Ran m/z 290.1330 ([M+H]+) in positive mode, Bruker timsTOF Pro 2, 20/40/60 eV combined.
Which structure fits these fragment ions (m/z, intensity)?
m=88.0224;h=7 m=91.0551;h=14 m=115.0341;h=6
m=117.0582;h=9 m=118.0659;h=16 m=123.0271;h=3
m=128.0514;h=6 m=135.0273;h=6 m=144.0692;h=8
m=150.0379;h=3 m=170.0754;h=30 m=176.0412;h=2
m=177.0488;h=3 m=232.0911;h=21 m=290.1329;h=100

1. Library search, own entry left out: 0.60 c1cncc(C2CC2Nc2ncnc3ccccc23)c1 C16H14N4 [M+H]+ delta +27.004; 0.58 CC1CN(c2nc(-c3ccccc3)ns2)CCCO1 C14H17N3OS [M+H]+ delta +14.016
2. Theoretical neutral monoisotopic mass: 289.1249
3. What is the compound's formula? C15H19N3OS
4. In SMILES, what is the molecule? C(C)c1nsc(N2CC(c3ccccc3)OCC2C)n1
